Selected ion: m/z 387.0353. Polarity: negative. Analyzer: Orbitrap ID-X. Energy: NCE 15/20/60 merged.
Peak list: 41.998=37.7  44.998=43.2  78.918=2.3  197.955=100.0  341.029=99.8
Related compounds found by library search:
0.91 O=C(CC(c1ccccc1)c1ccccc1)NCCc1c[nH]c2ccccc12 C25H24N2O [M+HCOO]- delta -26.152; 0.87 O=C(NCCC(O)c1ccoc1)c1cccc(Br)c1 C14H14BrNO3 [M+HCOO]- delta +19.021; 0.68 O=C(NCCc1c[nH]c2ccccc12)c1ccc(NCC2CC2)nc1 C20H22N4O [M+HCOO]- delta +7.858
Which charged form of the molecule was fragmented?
[M+HCOO]-
Anyone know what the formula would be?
C17H15BrN2O
Which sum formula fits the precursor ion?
C18H16BrN2O3-
What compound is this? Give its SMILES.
Cc1cc2cc(CNC(=O)c3ccc(Br)cc3)ccc2[nH]1
Compound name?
4-bromo-N-[(2-methyl-1H-indol-5-yl)methyl]benzamide
